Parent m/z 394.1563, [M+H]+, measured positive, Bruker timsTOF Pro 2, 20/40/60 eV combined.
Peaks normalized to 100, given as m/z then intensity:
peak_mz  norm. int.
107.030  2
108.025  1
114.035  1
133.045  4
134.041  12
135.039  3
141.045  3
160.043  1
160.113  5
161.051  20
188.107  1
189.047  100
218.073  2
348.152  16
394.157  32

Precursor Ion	C22H21FN3O3+
Fragments	348.152 C21H19FN3O+; 189.047 C10H6FN2O+; 161.051 C9H6FN2+; 134.041 C8H5FN+
Neutral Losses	CH2O2 (formic acid (or H2O + CO)) to 348.152
Formula	C22H20FN3O3
Rdbe	14
Groups	carboxylic acid; amide; benzene ring; piperidine; pyrazole; aryl fluoride
Smiles	O=C(c1ccc(-n2cccn2)c(F)c1)N1CCC(C(=O)O)(c2ccccc2)CC1
